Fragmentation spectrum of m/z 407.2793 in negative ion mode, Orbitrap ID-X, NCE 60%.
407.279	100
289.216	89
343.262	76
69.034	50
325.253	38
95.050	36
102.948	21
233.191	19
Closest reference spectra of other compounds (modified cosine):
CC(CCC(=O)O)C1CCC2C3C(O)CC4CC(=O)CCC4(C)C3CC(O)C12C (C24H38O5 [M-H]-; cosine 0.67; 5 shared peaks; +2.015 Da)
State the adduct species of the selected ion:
[M-H]-
Monoisotopic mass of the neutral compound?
408.2876
Formulas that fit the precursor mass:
C17H37FN6O4 (+1.3 ppm), C24H40O5 (-2.4 ppm), C28H40S (+3.7 ppm); 15 CHNOPSFCl formulas within 5 ppm
Proposed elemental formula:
C24H40O5
For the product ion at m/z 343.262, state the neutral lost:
CH4O3
DBE:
5
What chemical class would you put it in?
Lipids and lipid-like molecules > Steroids and steroid derivatives > Bile acids, alcohols and derivatives
Pathway/superclass/class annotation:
Terpenoids; Steroids
Write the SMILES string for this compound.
CC(CCC(=O)O)C1CCC2C3C(O)CC4CC(O)CCC4(C)C3CC(O)C12C
Which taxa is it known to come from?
Homo sapiens, Caenorhabditis elegans
